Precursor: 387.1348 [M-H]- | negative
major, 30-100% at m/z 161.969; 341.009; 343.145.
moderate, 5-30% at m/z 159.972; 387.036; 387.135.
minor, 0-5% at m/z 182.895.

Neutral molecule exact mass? 388.1423. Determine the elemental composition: C23H20N2O4. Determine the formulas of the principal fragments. 343.145 C22H19N2O2-. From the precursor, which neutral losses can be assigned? CO2 (carbon dioxide) to 343.145. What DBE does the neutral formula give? 15. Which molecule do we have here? 2-({3-[(ETHYLANILINO)CARBONYL]ANILINO}CARBONYL)-BENZOIC ACID. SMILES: c1ccc(NC(=O)c2ccccc2C(=O)O)cc1C(=O)N(CC)c1ccccc1. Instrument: Orbitrap ID-X. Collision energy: 20% (normalized).
